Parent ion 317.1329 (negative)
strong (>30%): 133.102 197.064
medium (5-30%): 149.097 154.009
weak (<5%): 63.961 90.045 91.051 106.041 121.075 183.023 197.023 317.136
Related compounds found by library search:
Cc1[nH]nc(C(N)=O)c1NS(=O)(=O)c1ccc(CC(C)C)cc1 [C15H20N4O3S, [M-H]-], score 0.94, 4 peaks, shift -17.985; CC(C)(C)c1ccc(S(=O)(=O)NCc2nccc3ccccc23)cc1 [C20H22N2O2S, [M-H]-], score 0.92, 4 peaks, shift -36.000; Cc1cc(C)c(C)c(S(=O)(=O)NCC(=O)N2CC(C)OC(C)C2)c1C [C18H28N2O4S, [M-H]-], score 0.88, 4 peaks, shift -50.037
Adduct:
[M-H]-
Neutral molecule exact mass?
318.1402
Which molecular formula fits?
C17H22N2O2S
rdbe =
8
Please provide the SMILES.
Cc1ccnc(C)c1NS(=O)(=O)c1ccc(CC(C)C)cc1
MS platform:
Bruker timsTOF Pro 2
Which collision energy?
40 eV
CCS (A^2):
258.0
